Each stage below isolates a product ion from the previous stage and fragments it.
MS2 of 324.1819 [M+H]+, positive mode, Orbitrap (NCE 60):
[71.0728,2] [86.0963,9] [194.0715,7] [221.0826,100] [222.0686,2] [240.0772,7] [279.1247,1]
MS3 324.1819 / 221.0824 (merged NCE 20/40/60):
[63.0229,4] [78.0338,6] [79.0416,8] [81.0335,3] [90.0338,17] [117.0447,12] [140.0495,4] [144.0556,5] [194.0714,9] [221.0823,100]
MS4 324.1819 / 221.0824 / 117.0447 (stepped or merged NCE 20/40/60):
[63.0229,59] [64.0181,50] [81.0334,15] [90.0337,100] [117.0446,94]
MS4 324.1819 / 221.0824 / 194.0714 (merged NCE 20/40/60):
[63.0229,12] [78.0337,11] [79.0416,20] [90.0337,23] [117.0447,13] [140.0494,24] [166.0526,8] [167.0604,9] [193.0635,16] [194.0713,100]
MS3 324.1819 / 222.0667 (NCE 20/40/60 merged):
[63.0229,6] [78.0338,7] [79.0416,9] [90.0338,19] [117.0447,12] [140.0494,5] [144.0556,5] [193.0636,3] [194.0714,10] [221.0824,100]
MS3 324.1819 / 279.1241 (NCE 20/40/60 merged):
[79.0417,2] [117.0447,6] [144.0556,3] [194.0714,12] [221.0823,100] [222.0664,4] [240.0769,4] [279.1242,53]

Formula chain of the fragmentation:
C18H22N5O+, minus C5H13NO gives C13H9N4+, minus C6H4N2 gives C7H5N2+
C18H22N5O+, minus C5H13NO gives C13H9N4+, minus CHN gives C12H8N3+
C18H22N5O+, minus C5H14N2 gives C13H8N3O+
C18H22N5O+, minus C2H7N gives C16H15N4O+
1. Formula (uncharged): C18H21N5O
2. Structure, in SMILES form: N(C)(C)CC(C)NC(=O)c1cccc2[nH]c(-c3ccncc3)nc12
